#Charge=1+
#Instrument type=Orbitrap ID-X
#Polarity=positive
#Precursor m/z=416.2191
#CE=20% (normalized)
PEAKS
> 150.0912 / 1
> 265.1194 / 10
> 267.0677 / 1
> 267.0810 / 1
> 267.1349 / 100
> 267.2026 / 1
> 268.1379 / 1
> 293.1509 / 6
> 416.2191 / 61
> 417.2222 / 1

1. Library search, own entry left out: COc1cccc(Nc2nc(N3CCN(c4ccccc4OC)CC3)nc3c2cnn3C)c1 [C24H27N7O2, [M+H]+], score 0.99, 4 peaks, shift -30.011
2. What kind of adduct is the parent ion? [M+H]+
3. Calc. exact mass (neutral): 415.2121
4. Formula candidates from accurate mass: C19H30FN3O6 (-0.1 ppm), C23H25N7O (-0.6 ppm), C13H31FN7O5P (+2.4 ppm); 43 CHNOPSFCl formulas within 5 ppm
5. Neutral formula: C23H25N7O
6. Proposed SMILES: n1cc2c(Nc3ccccc3)nc(N3CCN(c4ccccc4OC)CC3)nc2n1C
7. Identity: 6-[4-(2-methoxyphenyl)piperazin-1-yl]-1-methyl-N-phenyl-1H-pyrazolo[3,4-d]pyrimidin-4-amine
